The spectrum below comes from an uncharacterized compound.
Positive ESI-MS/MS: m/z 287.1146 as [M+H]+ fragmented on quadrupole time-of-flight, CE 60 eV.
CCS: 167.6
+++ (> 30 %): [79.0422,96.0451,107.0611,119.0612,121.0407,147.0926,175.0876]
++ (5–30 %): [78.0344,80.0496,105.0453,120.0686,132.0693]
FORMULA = C14H14N4O3
SMILES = O=C(NC1CCCN(c2cccnc2)C1=O)c1ccon1
